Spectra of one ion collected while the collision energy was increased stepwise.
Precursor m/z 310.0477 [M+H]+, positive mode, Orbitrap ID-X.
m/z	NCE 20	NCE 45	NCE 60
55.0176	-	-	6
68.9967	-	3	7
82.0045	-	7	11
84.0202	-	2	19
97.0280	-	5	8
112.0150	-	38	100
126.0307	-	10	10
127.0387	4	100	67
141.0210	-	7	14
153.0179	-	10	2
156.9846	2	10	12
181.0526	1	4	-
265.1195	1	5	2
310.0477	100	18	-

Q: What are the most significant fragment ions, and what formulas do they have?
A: 127.0387 C6H7O3+, 84.0202 C4H4O2+
Q: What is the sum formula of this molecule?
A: C14H12ClNO5
Q: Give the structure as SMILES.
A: O=c1cc(C(=O)Nc2ccc(OC)c(Cl)c2)occ1OC
